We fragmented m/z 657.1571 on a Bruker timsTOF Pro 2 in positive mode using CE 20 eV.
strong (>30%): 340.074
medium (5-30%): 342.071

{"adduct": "[2M+Na]+", "neutral_mass": "317.0834", "formula": "C15H15N3O3S", "precursor_ion": "C30H30N6NaO6S2+"}
